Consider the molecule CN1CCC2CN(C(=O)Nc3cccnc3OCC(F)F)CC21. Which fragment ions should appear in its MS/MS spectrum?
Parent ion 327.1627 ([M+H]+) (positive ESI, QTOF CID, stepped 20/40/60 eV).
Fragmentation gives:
327.1632 ... 37 C15H21F2N4O2+, 201.0472 ... 4 C8H7F2N2O2+, 153.1028 ... 100 C8H13N2O+, 127.1233 ... 9 C7H15N2+, 110.0967 ... 8 C7H12N+, 108.0810 ... 2 C7H10N+, 99.0557 ... 4, 97.0887 ... 7 C6H11N+, 96.0810 ... 6 C6H10N+, 94.0652 ... 3 C6H8N+, 82.0649 ... 3 C5H8N+
CCS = 168.5
